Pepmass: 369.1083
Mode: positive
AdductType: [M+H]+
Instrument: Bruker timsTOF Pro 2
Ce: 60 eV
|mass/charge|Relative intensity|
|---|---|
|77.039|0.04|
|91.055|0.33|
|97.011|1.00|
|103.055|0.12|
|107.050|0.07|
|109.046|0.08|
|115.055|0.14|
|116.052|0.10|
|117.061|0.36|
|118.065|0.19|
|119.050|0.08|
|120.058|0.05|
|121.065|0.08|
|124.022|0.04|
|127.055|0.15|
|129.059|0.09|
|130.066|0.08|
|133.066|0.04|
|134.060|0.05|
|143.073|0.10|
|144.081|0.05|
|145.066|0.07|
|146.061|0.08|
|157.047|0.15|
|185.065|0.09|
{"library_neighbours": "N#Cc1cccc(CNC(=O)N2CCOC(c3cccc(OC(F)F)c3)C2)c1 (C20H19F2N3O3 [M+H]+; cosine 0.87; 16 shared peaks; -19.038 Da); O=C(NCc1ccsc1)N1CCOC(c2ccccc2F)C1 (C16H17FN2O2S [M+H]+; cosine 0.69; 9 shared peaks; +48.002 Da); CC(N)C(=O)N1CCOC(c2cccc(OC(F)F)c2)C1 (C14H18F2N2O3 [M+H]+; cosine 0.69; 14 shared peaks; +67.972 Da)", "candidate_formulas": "C17H18F2N2O3S (+1.1 ppm), C12H21F5N2OS2 (-1.4 ppm), C16H17FN2O7 (-2.6 ppm); 139 CHNOPSFCl formulas within 10 ppm", "formula": "C17H18F2N2O3S", "fragments": "157.047 C8H7F2O+, 143.073 C10H9N+, 127.055 C7H8FO+, 121.065 C8H9O+, 107.050 C7H7O+", "diagnostic_ions": "77.039 = phenyl", "groups": "urea; benzene ring; morpholine; thiophene", "smiles": "O=C(NCc1ccsc1)N1CCOC(c2cccc(OC(F)F)c2)C1"}
